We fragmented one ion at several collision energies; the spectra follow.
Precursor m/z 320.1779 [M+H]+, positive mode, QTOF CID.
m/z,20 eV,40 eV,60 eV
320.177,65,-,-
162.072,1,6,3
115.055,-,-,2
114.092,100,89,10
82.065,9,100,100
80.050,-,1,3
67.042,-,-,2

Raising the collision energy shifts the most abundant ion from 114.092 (C6H12NO+) to 82.065 (C5H8N+).
Which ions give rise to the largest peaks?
114.092 C6H12NO+; 82.065 C5H8N+
Formula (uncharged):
C17H22FN3O2
Structure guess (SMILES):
COC1CC(C(=O)NCCc2c[nH]c3cc(F)ccc23)N(C)C1
